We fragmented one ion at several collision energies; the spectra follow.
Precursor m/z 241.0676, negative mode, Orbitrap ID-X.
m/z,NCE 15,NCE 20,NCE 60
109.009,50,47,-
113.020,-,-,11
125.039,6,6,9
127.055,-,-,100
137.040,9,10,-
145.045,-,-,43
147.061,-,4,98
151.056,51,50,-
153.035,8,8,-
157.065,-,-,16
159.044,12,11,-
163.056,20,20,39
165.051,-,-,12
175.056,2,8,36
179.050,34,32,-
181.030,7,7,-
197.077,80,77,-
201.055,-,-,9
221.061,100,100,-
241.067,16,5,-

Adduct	[M-H]-
Fragments	221.061 C12H10FO3-; 197.077 C11H11F2O-; 179.050 C10H8FO2-; 175.056 C11H8FO-; 165.051 C10H7F2-; 163.056 C10H8FO-; 159.044 C10H7O2-; 157.065 C11H9O-
Formula	C12H12F2O3
Smiles	C1COCCC1(C(=O)O)c1ccc(F)cc1F
